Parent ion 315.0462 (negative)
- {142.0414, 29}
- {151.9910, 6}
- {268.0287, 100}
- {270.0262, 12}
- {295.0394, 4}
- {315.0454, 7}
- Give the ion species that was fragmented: [M-H]-
- Chemical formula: C15H10ClFN4O
- Loss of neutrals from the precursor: FH (hydrogen fluoride) to 295.0394
- Candidate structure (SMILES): c1(C(=O)Nc2ccc(Cl)cc2F)ccc(-n2cncn2)cc1
- Compound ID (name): N-(4-chloro-2-fluorophenyl)-4-(1H-1,2,4-triazol-1-yl)benzamide
- Instrument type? Bruker timsTOF Pro 2
- CE: stepped 20/40/60 eV
- CCS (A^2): 171.2
